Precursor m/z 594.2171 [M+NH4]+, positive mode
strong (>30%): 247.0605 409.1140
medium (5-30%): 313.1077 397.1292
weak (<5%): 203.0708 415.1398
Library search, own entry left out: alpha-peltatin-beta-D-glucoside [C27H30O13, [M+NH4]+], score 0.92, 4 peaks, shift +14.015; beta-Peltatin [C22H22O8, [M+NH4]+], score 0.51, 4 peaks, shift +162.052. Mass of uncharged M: 576.1843. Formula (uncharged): C28H32O13. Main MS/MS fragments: 415.1398 C22H23O8+; 409.1140 C19H21O10+; 397.1292 C22H21O7+; 313.1077 C18H17O5+; 247.0605 C13H11O5+. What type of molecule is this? Lignans, neolignans and related compounds > Lignan glycosides. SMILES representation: O(C)c1cc(C2c3cc4c(c(OC5OC(CO)C(O)C(O)C5O)c3CC3COC(=O)C32)OCO4)cc(OC)c1OC. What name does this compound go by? (-)-beta-Peltatin-5-o-beta-D-glucopyranoside. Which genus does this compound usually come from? Podophyllum. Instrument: Orbitrap ID-X. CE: NCE 20%.
